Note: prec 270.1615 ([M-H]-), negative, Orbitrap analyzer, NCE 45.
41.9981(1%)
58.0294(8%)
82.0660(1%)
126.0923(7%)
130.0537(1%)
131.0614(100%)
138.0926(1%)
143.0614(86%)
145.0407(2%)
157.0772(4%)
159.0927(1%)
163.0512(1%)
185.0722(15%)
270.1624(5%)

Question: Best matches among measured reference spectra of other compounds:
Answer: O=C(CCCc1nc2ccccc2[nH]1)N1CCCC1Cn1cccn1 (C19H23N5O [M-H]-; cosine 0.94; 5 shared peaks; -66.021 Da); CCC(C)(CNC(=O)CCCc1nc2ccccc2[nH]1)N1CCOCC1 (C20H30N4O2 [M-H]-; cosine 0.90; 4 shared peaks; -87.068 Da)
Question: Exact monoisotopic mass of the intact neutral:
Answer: 271.1685
Question: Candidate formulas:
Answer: C8H23ClFN7 (+0.1 ppm), C16H21N3O (+1.2 ppm), C13H22FN3O2 (-3.1 ppm), C14H26NO2P (-4.9 ppm)
Question: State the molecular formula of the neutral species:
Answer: C16H21N3O
Question: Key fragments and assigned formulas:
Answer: 185.0722 C11H9N2O-; 143.0614 C9H7N2-; 131.0614 C8H7N2-; 126.0923 C7H12NO-; 58.0294 C2H4NO-
Question: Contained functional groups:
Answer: amide, benzene ring, imidazole
Question: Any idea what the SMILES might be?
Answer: n1c(CCCC(=O)NC2CCCC2)[nH]c2ccccc12
